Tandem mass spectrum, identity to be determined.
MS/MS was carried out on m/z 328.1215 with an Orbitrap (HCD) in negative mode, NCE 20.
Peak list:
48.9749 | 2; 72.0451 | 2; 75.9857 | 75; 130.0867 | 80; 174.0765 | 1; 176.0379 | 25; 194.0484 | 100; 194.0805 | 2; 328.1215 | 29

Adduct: [M-H]-
Formula: C15H23NO5S
Smiles: COc1ccc(CCS(=O)(=O)NCC2(O)CCOCC2)cc1
